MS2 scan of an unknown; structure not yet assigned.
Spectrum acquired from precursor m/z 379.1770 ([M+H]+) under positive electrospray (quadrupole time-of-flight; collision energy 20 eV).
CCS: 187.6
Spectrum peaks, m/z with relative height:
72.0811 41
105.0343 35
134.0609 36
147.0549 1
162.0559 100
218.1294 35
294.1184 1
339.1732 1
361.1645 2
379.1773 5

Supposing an [M+H]+ ion, M works out to 379.1770 - 1.0073 = 378.1697 Da.
Note: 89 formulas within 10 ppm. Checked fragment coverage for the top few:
C14H22N10OS -0.4 ppm, 100%
C21H22N4O3 +1.4 ppm, 100%
C18H23FN4O4 -1.6 ppm, 100%
Parsimony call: C21H22N4O3 (+1.4 ppm, RDBE 13) beats C14H22N10OS, which covers the fragments equally but needs more heteroatom kinds.
Fragment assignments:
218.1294 C12H16N3O+, loss of C9H7NO2
162.0559 C9H8NO2+, loss of C12H15N3O
134.0609 C8H8NO+, loss of C13H15N3O2
105.0343 C7H5O+, loss of C14H18N4O2; benzoyl
72.0811 C4H10N+, loss of C17H13N3O3
Possible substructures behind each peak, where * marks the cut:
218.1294 *NC(c1nc(-c2ccccc2)no1)C(C)C
162.0559 *C(=O)CNC(=O)c1ccccc1
134.0609 *CNC(=O)c1ccccc1
105.0343 *C(=O)c1ccccc1
Final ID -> CC(C)C(NC(=O)CNC(=O)c1ccccc1)c1nc(-c2ccccc2)no1 | C21H22N4O3
